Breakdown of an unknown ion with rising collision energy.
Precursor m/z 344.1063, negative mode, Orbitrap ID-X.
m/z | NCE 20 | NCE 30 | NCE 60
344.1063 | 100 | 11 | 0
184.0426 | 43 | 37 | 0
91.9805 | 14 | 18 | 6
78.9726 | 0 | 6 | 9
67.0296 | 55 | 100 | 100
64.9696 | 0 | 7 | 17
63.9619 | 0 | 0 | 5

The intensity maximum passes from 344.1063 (C17H18N3O3S-) at low energy to 67.0296 (C3H3N2-) at high energy.
1. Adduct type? [M-H]-
2. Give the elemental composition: C17H19N3O3S
3. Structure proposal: Cc1cccc(CS(=O)(=O)NCC(c2ccco2)n2cccn2)c1
